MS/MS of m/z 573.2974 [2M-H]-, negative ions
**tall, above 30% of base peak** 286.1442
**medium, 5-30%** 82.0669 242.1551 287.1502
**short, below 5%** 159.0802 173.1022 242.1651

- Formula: C17H21NO3
- Formula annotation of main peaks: 286.1442 C17H20NO3-, 242.1551 C16H20NO-, 82.0669 C5H8N-
- SMILES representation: Cc1c(CN(C)C(C(=O)O)C2CC2)oc2c(C)cccc12
- MS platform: Bruker timsTOF Pro 2
- Collision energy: 20/40/60 eV combined
- Collision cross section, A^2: 244.5
